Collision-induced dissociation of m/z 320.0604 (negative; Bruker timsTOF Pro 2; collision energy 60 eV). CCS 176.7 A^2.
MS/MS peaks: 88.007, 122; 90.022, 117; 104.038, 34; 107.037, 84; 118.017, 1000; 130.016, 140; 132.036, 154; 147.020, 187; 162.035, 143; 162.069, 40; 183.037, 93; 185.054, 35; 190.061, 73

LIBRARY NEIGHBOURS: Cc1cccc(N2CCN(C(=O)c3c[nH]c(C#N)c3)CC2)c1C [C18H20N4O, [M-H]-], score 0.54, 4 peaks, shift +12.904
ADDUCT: [M-H]-
FORMULA: C15H13ClFN3O2
PRECURSOR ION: C15H12ClFN3O2-
FRAGMENTS: 183.037 C11H4FN2-, 147.020 C7H3N2O2-, 90.022 C5H2N2-
RDBE: 10
SMILES: CN(C)C(=O)c1cc(NC(=O)c2cc(F)cc(Cl)c2)ccn1
